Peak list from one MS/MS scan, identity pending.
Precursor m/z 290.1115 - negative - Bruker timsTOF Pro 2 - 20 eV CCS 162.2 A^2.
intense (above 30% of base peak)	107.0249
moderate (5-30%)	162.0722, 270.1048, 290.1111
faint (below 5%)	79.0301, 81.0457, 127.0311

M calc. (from [M-H]-): 290.1115 + 1.0073 = 291.1188 Da
Taking C15H15F2N3O from the 24 candidates at 10 ppm (+1.6 ppm error, RDBE 9).
Breaking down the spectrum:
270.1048 C15H13FN3O-, loss of hydrogen fluoride (FH)
162.0722 C10H9FN-, loss of C5H5FN2O
107.0249 C5H3N2O-, loss of C10H11F2N
81.0457 C4H5N2-, loss of C11H9F2NO
79.0301 C4H3N2-, loss of C11H11F2NO
Substructures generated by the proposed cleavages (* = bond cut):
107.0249 *C(=O)Cc1ccn[nH]1
81.0457 *Cc1ccn[nH]1
79.0301 *Cc1ccn[nH]1
The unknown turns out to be N-{[1-(2,4-difluorophenyl)cyclopropyl]methyl}-2-(1H-pyrazol-5-yl)acetamide; its formula is C15H15F2N3O and its SMILES is O=C(Cc1ccn[nH]1)NCC1(c2ccc(F)cc2F)CC1.
